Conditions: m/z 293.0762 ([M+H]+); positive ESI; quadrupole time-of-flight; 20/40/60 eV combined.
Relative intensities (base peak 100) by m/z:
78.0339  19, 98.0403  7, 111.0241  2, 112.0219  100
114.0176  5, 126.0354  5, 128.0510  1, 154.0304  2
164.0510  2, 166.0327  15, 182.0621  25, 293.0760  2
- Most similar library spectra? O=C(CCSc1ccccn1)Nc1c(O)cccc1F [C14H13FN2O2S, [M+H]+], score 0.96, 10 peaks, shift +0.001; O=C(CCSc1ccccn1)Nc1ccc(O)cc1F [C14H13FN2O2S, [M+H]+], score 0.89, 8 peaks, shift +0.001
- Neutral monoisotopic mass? 292.0682
- Formulas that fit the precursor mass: C8H12F4N2O5 (+2.4 ppm), C14H13FN2O2S (+2.6 ppm), C14H16N2OS2 (-5.1 ppm), C11H11F3N2O4 (+6.3 ppm), C12H17ClO6 (-8.4 ppm); 54 CHNOPSFCl formulas within 10 ppm
- Formula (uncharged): C14H13FN2O2S
- Write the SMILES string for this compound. O=C(CCSc1ccccn1)Nc1cc(F)ccc1O
- Identified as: N-(5-fluoro-2-hydroxyphenyl)-3-(pyridin-2-ylsulfanyl)propanamide
